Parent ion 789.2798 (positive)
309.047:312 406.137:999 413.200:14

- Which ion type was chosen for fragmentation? [2M+Na]+
- Neutral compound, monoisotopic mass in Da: 383.1457
- Based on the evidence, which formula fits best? C18H20F3N3O3
- Which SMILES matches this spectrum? O=C(NC1CCN(c2cccc(OC(F)(F)F)c2)C1=O)N1CCC2CC2C1
- Instrument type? Bruker timsTOF Pro 2
- Which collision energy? 60 eV
- Collision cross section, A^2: 262.4
